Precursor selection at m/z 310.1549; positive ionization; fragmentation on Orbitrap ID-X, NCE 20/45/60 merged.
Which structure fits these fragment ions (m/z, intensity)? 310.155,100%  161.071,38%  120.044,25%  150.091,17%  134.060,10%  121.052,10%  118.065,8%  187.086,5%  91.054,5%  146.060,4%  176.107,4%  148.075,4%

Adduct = [M+H]+
Formula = C18H19N3O2
Smiles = c1cccc2oc(N3CCN(c4ccccc4OC)CC3)nc12
